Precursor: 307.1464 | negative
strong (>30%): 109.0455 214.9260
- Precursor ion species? [M-H]-
- Assigned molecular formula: C16H21FN2O3
- Any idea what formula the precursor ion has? C16H20FN2O3-
- Can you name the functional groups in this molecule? amide; lactam; alcohol; benzene ring; aryl fluoride
- Translate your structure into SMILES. Cc1ccc(CNC(=O)CN2CCCCC(O)C2=O)cc1F
- Which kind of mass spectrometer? Orbitrap ID-X
- Which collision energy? 60% (normalized)
